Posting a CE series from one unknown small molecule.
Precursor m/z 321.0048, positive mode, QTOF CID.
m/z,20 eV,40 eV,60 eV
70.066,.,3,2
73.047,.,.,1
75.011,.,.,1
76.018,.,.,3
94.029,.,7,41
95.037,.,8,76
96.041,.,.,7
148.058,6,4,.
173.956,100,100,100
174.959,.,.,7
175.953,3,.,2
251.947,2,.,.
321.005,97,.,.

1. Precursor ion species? [M+H]+
2. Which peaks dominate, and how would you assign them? 94.029 C5H4NO+
3. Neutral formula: C11H11BrF2N2O2
4. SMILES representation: c1ncc(Br)cc1OC1CCN(C(=O)C(F)F)C1
